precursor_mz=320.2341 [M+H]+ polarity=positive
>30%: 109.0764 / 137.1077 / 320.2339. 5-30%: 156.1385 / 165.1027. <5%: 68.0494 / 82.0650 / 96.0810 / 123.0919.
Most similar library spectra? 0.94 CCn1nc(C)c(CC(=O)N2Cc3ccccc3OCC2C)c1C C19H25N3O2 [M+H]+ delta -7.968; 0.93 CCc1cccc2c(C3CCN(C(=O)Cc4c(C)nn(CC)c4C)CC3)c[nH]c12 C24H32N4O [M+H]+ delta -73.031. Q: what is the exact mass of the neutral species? 319.2260. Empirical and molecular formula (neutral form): C18H29N3O2. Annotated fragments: 165.1027 C9H13N2O+, 156.1385 C9H18NO+, 137.1077 C8H13N2+, 123.0919 C7H11N2+, 109.0764 C6H9N2+. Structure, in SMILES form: CCn1nc(C)c(CC(=O)N2CCC(C3CCOCC3)C2)c1C. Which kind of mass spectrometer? Bruker timsTOF Pro 2. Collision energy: 20/40/60 eV combined. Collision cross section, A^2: 189.5.
